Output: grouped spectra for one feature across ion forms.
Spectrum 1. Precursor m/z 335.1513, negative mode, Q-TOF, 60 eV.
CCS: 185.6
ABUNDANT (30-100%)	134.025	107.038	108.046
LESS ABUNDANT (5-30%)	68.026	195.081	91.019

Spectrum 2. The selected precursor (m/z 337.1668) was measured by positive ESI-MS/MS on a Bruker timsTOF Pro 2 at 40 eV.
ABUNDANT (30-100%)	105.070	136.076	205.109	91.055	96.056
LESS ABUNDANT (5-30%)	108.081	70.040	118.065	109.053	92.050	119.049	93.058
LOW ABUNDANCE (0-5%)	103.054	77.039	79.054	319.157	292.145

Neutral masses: 336.1586 from 335.1513 as [M-H]-; 336.1595 from 337.1668 as [M+H]+.
{"formula": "C19H20N4O2", "fragments": "from the [M-H]- precursor, 134.025 C7H4NO2-; 108.046 C6H6NO-; 91.019 C6H3O-; 68.026 C2H2N3-", "smiles": "O=C(CCc1ccccc1)Nc1cccc(OCCn2cncn2)c1"}
